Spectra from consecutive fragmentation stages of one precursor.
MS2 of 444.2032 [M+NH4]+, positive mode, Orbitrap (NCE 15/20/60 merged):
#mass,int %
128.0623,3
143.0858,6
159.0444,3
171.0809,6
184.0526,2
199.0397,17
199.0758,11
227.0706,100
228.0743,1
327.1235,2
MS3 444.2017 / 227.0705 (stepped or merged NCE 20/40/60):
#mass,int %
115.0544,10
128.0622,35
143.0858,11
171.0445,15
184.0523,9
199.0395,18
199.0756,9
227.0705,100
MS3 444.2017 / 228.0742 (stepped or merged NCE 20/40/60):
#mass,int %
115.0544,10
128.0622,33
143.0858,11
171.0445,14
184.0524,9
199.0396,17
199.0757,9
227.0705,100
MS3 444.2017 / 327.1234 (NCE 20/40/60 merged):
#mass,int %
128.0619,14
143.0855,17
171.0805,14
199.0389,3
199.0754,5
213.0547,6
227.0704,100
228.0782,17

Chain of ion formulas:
C24H30NO7+, minus C10H19NO4 gives C14H11O3+
C24H30NO7+, minus C5H11NO2 gives C19H19O5+
- Composition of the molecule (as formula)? C24H26O7
- Can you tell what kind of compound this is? Coumarins and derivatives / Furanocoumarins
- Translate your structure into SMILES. CC=C(C)C(=O)OC1c2c(ccc3ccc(=O)oc23)OC1C(C)(C)OC(=O)C=C(C)C
- Common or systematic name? 3'-Angeloyloxy-4'-senecioyloxy-2',3'-dihydrooroselol
